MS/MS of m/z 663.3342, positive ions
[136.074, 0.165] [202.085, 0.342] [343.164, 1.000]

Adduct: [2M+Na]+
Formula: C17H24N2O4
Precursor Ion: C34H48N4NaO8+
Groups: carboxylic acid, amide, methoxy, pyridine, pyrrolidine
Smiles: COCC1(C(=O)O)CCCN1C(=O)c1ccc(C(C)(C)C)cn1
Instrument: Bruker timsTOF Pro 2
Collision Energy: 40 eV
Ccs: 261.5
